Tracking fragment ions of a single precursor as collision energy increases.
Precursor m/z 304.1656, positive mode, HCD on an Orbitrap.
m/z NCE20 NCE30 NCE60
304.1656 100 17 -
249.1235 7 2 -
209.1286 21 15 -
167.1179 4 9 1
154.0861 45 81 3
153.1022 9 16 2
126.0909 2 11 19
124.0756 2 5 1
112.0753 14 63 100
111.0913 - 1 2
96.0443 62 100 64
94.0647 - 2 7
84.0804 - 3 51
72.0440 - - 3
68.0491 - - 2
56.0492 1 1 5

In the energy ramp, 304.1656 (C16H22N3O3+) starts as the base peak and 112.0753 (C6H10NO+) ends as it.
1. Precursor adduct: [M+H]+
2. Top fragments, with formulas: 209.1286 C11H17N2O2+, 154.0861 C8H12NO2+, 153.1022 C8H13N2O+, 126.0909 C7H12NO+, 112.0753 C6H10NO+, 96.0443 C5H6NO+, 84.0804 C5H10N+
3. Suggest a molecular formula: C16H21N3O3
4. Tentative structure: CC(=O)N1CCC(C(=O)N2CC(Oc3ccncc3)C2)CC1
